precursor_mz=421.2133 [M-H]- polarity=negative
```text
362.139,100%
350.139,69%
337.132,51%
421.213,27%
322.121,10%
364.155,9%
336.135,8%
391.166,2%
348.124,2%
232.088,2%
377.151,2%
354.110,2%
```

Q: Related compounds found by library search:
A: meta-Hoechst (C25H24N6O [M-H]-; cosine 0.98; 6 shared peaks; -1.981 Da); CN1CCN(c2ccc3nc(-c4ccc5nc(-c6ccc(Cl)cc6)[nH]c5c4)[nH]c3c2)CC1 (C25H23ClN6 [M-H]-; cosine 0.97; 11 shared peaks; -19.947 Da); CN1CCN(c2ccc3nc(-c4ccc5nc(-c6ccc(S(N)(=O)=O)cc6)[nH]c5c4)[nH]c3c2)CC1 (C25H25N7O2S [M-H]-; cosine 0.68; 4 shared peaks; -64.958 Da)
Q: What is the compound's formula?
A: C26H26N6
Q: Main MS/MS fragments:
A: 364.155 C23H18N5-, 362.139 C23H16N5-, 350.139 C22H16N5-, 337.132 C21H15N5-, 336.135 C22H16N4-, 322.121 C21H14N4-
Q: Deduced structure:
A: Cc1ccc(-c2nc3ccc(-c4nc5ccc(N6CCN(C)CC6)cc5[nH]4)cc3[nH]2)cc1
Q: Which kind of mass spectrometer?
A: Orbitrap ID-X
Q: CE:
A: 60% (normalized)
